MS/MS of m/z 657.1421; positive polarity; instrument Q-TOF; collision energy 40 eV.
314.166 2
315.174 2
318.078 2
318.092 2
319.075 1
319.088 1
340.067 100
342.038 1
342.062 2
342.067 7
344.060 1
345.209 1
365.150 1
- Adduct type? [2M+Na]+
- State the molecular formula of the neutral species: C14H15N5S2
